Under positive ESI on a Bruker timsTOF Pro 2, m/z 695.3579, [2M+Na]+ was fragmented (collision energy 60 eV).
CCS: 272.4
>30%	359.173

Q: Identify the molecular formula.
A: C21H24N2O2
Q: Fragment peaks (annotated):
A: 359.173 C21H24N2NaO2+
